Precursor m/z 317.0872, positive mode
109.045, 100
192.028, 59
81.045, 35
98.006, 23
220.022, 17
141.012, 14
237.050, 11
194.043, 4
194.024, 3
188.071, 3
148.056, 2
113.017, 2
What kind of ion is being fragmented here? [M+H]+
What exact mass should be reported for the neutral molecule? 316.0794
Proposed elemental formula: C15H13FN4OS
Any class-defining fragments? 109.045 = fluorobenzyl
What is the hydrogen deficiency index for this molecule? 11
Output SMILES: O=C(NCc1cc[nH]n1)c1cnc(Cc2ccc(F)cc2)s1
Instrument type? Bruker timsTOF Pro 2
CE: 40 eV
CCS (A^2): 179.3
